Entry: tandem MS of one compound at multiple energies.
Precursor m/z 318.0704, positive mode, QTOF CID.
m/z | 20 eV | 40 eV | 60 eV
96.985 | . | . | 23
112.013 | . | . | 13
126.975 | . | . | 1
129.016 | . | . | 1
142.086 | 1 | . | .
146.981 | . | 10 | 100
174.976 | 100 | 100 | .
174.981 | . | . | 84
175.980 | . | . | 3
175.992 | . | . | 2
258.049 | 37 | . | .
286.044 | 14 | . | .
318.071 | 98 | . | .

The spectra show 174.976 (C7H2ClF2O+) as the strongest signal at low energy, with 146.981 (C6H2ClF2+) taking its place at high energy.
ADDUCT	[M+H]+
FRAGMENTS	286.044 C13H11ClF2NO2+, 258.049 C12H11ClF2NO+, 174.981 C9H2ClNO+, 174.976 C7H2ClF2O+, 146.981 C6H2ClF2+, 112.013 C6H2F2+
FORMULA	C14H14ClF2NO3
SMILES	O=C(c1cc(F)c(F)cc1Cl)N1CCC(C(=O)OC)CC1
NAME	methyl 1-(2-chloro-4,5-difluorobenzoyl)piperidine-4-carboxylate
